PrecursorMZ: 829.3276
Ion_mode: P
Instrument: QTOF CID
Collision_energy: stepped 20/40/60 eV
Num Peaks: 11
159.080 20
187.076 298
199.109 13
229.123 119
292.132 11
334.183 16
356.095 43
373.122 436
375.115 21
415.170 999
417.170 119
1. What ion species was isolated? [2M+H]+
2. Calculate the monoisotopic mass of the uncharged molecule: 414.1613
3. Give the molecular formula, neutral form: C22H26N2O4S
4. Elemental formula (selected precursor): C44H53N4O8S2+
5. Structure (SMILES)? CC(C)c1ccc2c(c1)C1(CCO2)CC1C(=O)NCc1cccc(S(N)(=O)=O)c1
